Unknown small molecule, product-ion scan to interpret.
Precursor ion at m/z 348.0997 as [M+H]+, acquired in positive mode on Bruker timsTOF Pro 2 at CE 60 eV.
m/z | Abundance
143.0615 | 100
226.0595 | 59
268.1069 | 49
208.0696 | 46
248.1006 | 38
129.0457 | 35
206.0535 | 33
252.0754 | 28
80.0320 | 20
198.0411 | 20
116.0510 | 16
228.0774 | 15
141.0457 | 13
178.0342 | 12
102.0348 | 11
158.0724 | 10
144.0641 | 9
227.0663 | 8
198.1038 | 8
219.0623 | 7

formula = C14H16F3N3O2S
smiles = CC(CS(C)(=O)=O)N(C)c1nc(C(F)(F)F)nc2ccccc12
